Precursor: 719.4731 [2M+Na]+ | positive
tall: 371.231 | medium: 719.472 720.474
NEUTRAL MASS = 348.2413
FORMULA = C20H32N2O3
PRECURSOR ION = C40H64N4NaO6+
FRAGMENTS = 371.231 C20H32N2NaO3+
INSTRUMENT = Bruker timsTOF Pro 2
COLLISION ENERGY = 20 eV
CCS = 274.5
